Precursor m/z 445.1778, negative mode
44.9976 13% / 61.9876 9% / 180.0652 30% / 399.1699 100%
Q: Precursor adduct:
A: [M+HCOO]-
Q: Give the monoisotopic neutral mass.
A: 400.1787
Q: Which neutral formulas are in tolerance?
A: C15H33N2O6PS (-0.2 ppm), C25H24N2O3 (+2.3 ppm), C25H24F4 (-4.5 ppm); 55 CHNOPSFCl formulas within 5 ppm
Q: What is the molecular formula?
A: C25H24N2O3
Q: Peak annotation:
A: 399.1699 C25H23N2O3-
Q: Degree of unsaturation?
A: 15
Q: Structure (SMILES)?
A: COc1ccc(OCC(=O)NCC(c2ccccc2)c2c[nH]c3ccccc23)cc1
Q: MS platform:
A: Orbitrap ID-X
Q: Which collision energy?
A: NCE 20%
